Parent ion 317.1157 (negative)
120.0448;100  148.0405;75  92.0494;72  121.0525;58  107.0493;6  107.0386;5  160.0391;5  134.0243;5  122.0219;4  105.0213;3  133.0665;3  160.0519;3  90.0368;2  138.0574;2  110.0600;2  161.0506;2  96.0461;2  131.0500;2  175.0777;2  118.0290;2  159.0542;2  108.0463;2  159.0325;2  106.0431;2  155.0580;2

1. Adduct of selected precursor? [M-H]-
2. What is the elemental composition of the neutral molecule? C16H18N2O5
3. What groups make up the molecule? carboxylic acid; amide; benzene ring
4. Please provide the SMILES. c1(NC(=O)Cc2c(C)noc2C)ccc(OCC(=O)O)cc1C
5. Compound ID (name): 2-{4-[2-(3,5-dimethyl-1,2-oxazol-4-yl)acetamido]-3-methylphenoxy}acetic acid
6. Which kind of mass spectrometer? Bruker timsTOF Pro 2
7. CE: 60 eV
8. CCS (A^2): 184.9
